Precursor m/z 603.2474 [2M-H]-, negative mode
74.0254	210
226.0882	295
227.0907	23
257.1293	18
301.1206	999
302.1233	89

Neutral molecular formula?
C16H18N2O4
Write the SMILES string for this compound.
C(=O)(Cc1ccc(NC(=O)C2CC=CC2)cc1)NCC(=O)O
Structure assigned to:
2-{2-[4-(cyclopent-3-ene-1-amido)phenyl]acetamido}acetic acid
MS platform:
Bruker timsTOF Pro 2
Which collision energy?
40 eV
CCS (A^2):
238.8
